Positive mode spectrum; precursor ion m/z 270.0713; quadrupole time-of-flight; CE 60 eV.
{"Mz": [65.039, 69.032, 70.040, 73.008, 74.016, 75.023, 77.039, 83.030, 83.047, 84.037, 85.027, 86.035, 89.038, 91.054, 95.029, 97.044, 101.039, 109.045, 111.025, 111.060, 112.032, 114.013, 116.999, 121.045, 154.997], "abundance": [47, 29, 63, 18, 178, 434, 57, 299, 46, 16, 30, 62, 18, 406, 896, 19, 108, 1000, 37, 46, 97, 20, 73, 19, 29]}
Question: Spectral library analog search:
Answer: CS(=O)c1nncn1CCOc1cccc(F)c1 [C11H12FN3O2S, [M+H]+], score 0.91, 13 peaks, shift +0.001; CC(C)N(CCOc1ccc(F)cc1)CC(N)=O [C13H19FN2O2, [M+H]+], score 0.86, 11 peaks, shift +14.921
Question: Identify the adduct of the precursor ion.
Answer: [M+H]+
Question: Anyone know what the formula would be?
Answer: C11H12FN3O2S
Question: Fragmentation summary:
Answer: 109.045 C7H6F+, 95.029 C6H4F+, 75.023 C6H3+
Question: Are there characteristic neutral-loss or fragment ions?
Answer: 109.045 = fluorobenzyl; 77.039 = phenyl
Question: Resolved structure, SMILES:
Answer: CS(=O)c1nncn1CCOc1ccc(F)cc1
